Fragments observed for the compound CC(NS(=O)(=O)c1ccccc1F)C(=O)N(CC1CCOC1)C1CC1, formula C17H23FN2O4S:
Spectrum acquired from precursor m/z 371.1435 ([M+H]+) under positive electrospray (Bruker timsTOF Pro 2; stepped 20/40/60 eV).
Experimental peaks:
<pre>
(371.144;1.000) = C17H24FN2O4S+
(158.991;0.947) = C6H4FO2S+
(95.029;0.647) = C6H4F+
(202.034;0.454) = C8H9FNO2S+
(142.123;0.147) = C8H16NO+
(72.081;0.137) = C4H10N+
(123.036;0.100)
(111.024;0.087)
(75.023;0.072) = C6H3+
(160.987;0.050)
(70.065;0.043) = C4H8N+
(83.049;0.038) = C5H7O+
</pre>
CCS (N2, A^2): 180.8
